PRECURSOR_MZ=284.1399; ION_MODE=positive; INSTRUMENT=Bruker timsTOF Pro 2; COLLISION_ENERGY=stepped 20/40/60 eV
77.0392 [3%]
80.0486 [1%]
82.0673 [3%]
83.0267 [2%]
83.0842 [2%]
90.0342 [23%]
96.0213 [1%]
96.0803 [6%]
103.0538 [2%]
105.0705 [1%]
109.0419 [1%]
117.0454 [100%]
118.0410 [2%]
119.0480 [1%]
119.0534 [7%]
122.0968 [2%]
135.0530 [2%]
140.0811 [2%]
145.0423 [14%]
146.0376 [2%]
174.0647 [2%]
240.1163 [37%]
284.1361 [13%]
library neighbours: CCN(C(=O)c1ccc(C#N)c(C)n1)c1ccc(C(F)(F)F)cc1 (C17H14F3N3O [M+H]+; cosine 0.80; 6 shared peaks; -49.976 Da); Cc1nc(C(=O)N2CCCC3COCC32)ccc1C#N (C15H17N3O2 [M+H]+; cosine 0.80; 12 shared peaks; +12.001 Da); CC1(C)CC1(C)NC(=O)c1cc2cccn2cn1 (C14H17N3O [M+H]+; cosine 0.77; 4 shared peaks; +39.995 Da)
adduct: [M+H-H2O]+
formula: C16H19N3O3
groups: carboxylic acid, amide, nitrile, pyridine, piperidine
smiles: Cc1nc(C(=O)N2CCCC(CCC(=O)O)C2)ccc1C#N
